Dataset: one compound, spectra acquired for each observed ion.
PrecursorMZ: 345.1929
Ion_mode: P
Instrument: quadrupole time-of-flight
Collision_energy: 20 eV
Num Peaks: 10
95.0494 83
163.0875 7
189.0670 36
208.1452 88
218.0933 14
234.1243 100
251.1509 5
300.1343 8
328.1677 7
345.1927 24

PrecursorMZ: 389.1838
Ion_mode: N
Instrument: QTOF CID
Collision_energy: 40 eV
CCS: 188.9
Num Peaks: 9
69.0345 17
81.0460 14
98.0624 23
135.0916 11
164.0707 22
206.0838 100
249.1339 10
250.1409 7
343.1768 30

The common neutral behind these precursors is 344.1856 from 345.1929 as [M+H]+; 344.1856 from 389.1838 as [M+HCOO]-.
FORMULA	C18H24N4O3
FRAGMENTS	from the [M+H]+ precursor, 234.1243 C12H16N3O2+; 218.0933 C11H12N3O2+; 208.1452 C11H18N3O+; 189.0670 C10H9N2O2+; 95.0494 C6H7O+
SMILES	CCN1C(=O)CCC(C(=O)NCc2occc2C)C1c1ccnn1C
NAME	(2S,3S)-1-ethyl-2-(1-methyl-1H-pyrazol-5-yl)-N-[(3-methylfuran-2-yl)methyl]-6-oxopiperidine-3-carboxamide
